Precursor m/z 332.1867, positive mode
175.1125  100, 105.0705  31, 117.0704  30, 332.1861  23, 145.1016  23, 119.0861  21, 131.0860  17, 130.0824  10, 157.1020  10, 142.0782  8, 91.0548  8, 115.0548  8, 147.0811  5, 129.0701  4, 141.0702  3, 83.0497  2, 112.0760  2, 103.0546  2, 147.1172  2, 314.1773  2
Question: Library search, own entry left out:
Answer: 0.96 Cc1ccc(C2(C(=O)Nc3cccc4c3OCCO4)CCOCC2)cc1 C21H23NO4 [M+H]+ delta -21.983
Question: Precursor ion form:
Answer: [M+H]+
Question: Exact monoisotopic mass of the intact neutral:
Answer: 331.1784
Question: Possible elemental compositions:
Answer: C19H25NO4 (+3.2 ppm), C9H24ClF2N9 (-5.1 ppm), C16H29NO4S (-7.0 ppm); 27 CHNOPSFCl formulas within 10 ppm
Question: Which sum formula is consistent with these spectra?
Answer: C19H25NO4
Question: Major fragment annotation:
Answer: 175.1125 C12H15O+; 117.0704 C9H9+; 105.0705 C8H9+
Question: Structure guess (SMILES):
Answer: Cc1ccc(C2(C(=O)N3CCC(C(=O)O)CC3)CCOCC2)cc1
Question: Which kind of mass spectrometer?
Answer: Bruker timsTOF Pro 2
Question: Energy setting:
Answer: stepped 20/40/60 eV
Question: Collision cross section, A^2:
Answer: 174.0
